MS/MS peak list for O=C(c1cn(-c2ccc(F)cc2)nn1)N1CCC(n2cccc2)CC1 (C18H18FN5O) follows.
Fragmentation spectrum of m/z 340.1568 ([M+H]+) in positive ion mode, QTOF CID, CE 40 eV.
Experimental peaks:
164.0512:100 162.0357:20 106.0660:19 82.0664:11[C5H8N+] 122.0409:9 109.0459:6[C7H6F+] 134.0413:5 146.0408:4
Ion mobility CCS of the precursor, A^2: 181.8
